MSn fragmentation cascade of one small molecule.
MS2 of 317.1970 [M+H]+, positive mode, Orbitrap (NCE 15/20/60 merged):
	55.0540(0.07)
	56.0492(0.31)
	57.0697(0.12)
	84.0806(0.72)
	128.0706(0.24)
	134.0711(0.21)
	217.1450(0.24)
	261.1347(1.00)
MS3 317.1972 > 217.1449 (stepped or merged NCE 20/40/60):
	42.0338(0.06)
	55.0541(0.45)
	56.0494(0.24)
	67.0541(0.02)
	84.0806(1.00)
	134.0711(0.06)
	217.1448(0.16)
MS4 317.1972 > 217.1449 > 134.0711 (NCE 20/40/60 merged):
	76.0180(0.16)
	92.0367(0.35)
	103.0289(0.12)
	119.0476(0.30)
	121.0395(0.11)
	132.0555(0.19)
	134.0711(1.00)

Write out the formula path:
C17H25N4O2+ -(C5H8O2)-> C12H17N4+ -(C5H9N)-> C7H8N3+
{"formula": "C17H24N4O2", "smiles": "CN(c1cc(C#N)ccn1)C1CCN(C(=O)OC(C)(C)C)CC1"}
